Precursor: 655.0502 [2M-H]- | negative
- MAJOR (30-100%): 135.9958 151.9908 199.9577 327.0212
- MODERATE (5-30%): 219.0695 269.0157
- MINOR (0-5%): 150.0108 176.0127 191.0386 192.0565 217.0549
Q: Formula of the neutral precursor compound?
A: C13H13ClN2O4S
Q: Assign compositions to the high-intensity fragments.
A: 327.0212 C13H12ClN2O4S-; 269.0157 C11H10ClN2O2S-; 199.9577 C7H3ClNO2S-; 135.9958 C7H3ClN-
Q: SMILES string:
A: N#Cc1cc(Cl)ccc1S(=O)(=O)N(CC(=O)O)C1CCC1
Q: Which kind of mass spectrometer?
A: Bruker timsTOF Pro 2
Q: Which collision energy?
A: 40 eV
Q: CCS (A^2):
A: 231.1
